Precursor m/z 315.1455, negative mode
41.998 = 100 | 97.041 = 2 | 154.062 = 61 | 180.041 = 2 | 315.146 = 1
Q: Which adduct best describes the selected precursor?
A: [M-H]-
Q: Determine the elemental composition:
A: C16H20N4O3
Q: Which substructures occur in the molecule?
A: urea, benzene ring, pyrimidine
Q: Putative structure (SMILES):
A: CCc1ccc(NC(=O)NCc2cn(C)c(=O)[nH]c2=O)cc1C
Q: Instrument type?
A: Orbitrap ID-X, MSn scans merged into one pseudo-MS2
Q: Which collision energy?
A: stepped or merged NCE 15/20/30/40/60
